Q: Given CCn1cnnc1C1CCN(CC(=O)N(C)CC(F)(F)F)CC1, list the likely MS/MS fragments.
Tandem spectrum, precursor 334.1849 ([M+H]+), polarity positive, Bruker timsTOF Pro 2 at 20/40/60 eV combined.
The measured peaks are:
[334.1852 84][C14H23F3N5O+] [235.1056 3][C10H14F3N2O+] [193.1454 25] [96.0809 100][C6H10N+] [94.0654 6][C6H8N+] [81.0573 3] [80.0495 2][C5H6N+]
